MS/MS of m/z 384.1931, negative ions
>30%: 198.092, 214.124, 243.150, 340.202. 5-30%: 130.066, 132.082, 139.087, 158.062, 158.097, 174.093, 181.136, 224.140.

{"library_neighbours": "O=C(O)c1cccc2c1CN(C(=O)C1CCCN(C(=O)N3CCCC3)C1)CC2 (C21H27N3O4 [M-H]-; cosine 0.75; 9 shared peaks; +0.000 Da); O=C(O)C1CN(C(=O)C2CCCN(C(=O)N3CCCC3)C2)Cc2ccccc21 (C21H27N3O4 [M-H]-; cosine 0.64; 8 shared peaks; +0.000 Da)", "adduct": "[M-H]-", "formula": "C21H27N3O4", "precursor_ion": "C21H26N3O4-", "neutral_losses": "CO2 (carbon dioxide) to 340.202", "name": "2-[1-(pyrrolidine-1-carbonyl)piperidine-3-carbonyl]-1,2,3,4-tetrahydroisoquinoline-5-carboxylic acid", "smiles": "O=C(O)c1cccc2c1CCN(C(=O)C1CCCN(C(=O)N3CCCC3)C1)C2", "instrument": "Bruker timsTOF Pro 2", "collision_energy": "40 eV", "ccs": "216.3"}
